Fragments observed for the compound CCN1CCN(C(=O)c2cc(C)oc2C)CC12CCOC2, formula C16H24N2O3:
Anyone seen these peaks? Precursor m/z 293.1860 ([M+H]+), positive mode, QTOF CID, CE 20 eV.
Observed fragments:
# high, over 30%
123.0445 [C7H7O2+] 194.1181 [C11H16NO2+] 293.1863 [C16H25N2O3+]
# mid, 5 to 30%
83.0497 [C5H7O+] 248.1286 [C14H18NO3+]
